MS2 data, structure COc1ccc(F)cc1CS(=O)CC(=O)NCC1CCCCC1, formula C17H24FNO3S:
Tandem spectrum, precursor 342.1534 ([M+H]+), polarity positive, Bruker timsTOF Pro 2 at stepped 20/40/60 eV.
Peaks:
83.0294 (12, C5H4F+), 109.0452 (83, C7H6F+), 111.0608 (8, C7H8F+), 139.0558 (100, C8H8FO+)
Ion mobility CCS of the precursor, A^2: 178.7
